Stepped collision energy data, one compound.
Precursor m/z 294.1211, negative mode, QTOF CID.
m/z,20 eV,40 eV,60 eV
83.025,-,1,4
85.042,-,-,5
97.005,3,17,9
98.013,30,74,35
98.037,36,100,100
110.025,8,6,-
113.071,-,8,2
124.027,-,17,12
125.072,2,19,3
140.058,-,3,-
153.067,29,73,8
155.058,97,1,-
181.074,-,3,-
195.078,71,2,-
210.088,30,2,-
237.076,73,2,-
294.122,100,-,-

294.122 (C12H16N5O4-) rules the low-energy spectrum, and 98.037 (C3H4N3O-) rules the high-energy one.
Which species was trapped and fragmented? [M-H]-. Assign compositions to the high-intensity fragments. 195.078 C9H11N2O3-; 155.058 C5H7N4O2-; 153.067 C7H9N2O2-; 125.072 C6H9N2O-; 98.037 C3H4N3O-. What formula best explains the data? C12H17N5O4. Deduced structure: CC(C)N1C(=O)CC(NC(=O)Cn2ncn(C)c2=O)C1=O.
